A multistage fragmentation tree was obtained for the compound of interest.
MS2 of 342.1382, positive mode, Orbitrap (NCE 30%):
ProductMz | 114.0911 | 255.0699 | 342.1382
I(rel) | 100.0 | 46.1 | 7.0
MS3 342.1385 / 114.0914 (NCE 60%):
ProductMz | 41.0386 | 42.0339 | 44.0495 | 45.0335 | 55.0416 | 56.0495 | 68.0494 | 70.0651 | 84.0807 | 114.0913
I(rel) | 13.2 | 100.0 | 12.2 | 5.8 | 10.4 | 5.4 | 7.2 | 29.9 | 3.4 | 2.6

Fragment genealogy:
C17H20N5OS+, minus C11H8N4S gives C6H12NO+
- Which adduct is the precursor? [M+H]+
- What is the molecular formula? C17H19N5OS
- Which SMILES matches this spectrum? c1ccc(-c2cc(SCCN3CCOCC3)n3ncnc3n2)cc1
